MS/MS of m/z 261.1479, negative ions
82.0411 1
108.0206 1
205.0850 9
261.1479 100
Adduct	[M-H]-
Candidate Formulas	C9H19FN6O2 (-0.7 ppm), C14H21F3O (+2.8 ppm), C11H23ClN4O (-3.3 ppm), C12H18N6O (+3.7 ppm); 5 CHNOPSFCl formulas within 5 ppm
Formula	C12H18N6O
Neutral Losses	C4H8 (butene) to 205.0850
Rdbe	7
Smiles	Cc1cc(NC(=O)Cn2cncn2)n(C(C)(C)C)n1
Instrument	Orbitrap ID-X
Collision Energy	20% (normalized)
